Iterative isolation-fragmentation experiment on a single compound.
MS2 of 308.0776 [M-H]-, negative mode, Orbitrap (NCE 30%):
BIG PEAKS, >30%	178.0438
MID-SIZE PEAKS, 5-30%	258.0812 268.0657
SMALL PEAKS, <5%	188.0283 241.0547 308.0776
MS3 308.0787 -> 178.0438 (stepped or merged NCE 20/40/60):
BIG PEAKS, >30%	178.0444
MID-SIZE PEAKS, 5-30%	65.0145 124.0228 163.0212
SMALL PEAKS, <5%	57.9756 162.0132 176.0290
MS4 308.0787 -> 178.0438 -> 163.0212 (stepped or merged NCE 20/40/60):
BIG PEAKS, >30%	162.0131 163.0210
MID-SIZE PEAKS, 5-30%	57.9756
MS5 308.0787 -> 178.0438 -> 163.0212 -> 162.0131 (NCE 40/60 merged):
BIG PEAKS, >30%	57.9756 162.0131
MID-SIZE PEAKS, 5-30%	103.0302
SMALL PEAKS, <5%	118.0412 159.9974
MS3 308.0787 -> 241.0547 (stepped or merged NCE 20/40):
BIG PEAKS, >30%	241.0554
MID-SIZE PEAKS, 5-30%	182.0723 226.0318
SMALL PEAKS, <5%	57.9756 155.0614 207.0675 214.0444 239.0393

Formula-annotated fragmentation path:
C13H12F2N5S- -(C5H4F2N2)-> C8H8N3S- -(CH3)-> C7H5N3S- -(H)-> C7H4N3S-
C13H12F2N5S- -(CH3F2N)-> C12H9N4S-
Formula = C13H13F2N5S
Smiles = Cc1sc2ncnc(NCc3nccn3C(F)F)c2c1C
